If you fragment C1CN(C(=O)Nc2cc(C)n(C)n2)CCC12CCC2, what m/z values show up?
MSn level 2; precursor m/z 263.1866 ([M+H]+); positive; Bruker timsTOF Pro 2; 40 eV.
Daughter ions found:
138.067 100 <C6H8N3O+>
126.129 47 <C8H16N+>
110.072 11 <C5H8N3+>
98.097 8 <C6H12N+>
97.102 2 <C7H13+>
84.081 7 <C5H10N+>
69.045 3 <C3H5N2+>
Collision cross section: 166.6
